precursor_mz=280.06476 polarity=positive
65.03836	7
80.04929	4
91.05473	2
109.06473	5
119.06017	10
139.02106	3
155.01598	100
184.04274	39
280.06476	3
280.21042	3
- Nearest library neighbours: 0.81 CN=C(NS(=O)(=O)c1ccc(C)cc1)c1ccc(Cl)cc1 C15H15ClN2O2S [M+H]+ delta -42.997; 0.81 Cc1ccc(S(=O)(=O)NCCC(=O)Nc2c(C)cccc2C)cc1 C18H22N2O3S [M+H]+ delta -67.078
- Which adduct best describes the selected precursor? [M+H]+
- Top-ranked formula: C13H13NO4S
- Assign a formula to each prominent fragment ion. 184.04274 C8H10NO2S+; 155.01598 C7H7O2S+; 139.02106 C7H7OS+; 80.04929 C5H6N+; 65.03836 C5H5+
- Which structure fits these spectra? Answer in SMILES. C#CC1CCN(S(=O)(=O)c2ccc(C)cc2)C(=O)O1
- Instrument: Orbitrap ID-X
- Collision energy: NCE 20%
